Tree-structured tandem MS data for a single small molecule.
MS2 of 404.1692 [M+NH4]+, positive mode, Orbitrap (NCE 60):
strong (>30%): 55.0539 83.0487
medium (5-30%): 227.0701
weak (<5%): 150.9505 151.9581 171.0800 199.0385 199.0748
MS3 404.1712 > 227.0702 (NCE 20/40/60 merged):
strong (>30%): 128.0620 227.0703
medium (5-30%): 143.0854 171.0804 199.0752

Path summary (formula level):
C21H26NO7+ -(C7H15NO4)-> C14H11O3+
Question: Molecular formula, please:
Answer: C21H22O7
Question: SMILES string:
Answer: CC=C(C)C(=O)OC1C(OC(C)=O)c2c(ccc3ccc(=O)oc23)OC1(C)C
Question: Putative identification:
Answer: DL-Praeruptorin A
Question: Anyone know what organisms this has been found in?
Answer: Peucedanum japonicum
